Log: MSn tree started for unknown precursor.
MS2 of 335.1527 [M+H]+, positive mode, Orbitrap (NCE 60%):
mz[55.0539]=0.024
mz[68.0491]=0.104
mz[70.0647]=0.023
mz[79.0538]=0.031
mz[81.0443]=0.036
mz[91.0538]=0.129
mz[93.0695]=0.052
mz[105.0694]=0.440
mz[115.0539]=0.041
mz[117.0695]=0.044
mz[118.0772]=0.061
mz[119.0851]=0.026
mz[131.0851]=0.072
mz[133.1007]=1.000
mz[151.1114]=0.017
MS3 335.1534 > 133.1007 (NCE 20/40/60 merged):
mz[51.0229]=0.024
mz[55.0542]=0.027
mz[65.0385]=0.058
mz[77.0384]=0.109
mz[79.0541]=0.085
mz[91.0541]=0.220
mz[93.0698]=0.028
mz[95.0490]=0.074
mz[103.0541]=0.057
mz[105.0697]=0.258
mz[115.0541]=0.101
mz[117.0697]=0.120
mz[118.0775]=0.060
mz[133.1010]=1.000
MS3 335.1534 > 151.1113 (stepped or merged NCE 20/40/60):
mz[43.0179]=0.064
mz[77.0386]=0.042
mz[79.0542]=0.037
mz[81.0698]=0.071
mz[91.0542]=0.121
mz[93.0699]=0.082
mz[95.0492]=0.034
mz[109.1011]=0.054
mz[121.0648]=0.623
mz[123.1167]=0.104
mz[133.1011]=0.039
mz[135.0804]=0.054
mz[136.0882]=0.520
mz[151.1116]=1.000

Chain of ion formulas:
C16H23N4O2S+ -(C6H10N4O2S)-> C10H13+
FORMULA: C16H22N4O2S
SMILES: Cc1cc(C)c(C)c(S(=O)(=O)N2CCC(n3ccnn3)C2)c1C
